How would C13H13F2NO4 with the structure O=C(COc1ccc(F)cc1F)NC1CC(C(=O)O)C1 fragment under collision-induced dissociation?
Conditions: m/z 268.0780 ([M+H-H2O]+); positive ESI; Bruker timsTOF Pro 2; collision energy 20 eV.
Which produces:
70.0637	4	C4H8N+
71.0483	2	C4H7O+
84.0438	10	C4H6NO+
98.0598	23	C5H8NO+
139.0630	100	C7H9NO2+
143.0298	3	C7H5F2O+
151.0208	2
268.0786	9	C13H12F2NO3+
CCS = 156.1
